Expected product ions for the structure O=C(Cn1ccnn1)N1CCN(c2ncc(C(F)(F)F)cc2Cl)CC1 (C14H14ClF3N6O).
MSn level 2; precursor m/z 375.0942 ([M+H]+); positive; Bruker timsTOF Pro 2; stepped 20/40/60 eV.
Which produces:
	179.983 [43] C6H2ClF3N+
	221.009 [36] C8H5ClF3N2+
	223.025 [100] C8H7ClF3N2+
	235.025 [26] C9H7ClF3N2+
	249.041 [37] C10H9ClF3N2+
	250.037 [23] C9H8ClF3N3+
	264.051 [43] C10H10ClF3N3+
	278.067 [40] C11H12ClF3N3+
	347.089 [71]
	355.088 [46] C14H14ClF2N6O+
